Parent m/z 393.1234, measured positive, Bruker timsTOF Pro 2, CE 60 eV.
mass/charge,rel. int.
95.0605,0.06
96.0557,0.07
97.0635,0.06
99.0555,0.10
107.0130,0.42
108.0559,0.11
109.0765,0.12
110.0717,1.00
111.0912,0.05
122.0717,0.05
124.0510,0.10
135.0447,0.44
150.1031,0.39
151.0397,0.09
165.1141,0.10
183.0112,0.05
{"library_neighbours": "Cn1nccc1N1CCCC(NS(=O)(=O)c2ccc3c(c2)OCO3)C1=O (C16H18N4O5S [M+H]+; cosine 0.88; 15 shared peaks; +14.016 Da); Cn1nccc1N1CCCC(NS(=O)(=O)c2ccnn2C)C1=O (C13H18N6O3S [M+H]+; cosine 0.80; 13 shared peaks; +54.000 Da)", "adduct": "[M+H]+", "neutral_mass": "392.1154", "formula": "C17H20N4O5S", "fragments": "135.0447 C8H7O2+; 110.0717 C5H8N3+; 107.0130 C6H3O2+", "smiles": "Cn1nccc1N1CCCC(NS(=O)(=O)c2ccc3c(c2)OCCO3)C1=O", "name": "N-[1-(1-methyl-1H-pyrazol-5-yl)-2-oxopiperidin-3-yl]-2,3-dihydro-1,4-benzodioxine-6-sulfonamide"}
